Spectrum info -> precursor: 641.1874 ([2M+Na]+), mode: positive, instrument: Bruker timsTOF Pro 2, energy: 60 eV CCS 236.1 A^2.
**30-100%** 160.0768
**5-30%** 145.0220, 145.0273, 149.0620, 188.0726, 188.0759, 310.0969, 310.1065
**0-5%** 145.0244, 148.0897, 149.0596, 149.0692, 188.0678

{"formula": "C16H14F3NO2", "groups": "amide, alcohol, benzene ring, aryl fluoride", "smiles": "Cc1ccc(C(=O)NCc2c(F)cc(F)cc2F)cc1CO", "name": "3-(hydroxymethyl)-4-methyl-N-[(2,4,6-trifluorophenyl)methyl]benzamide"}
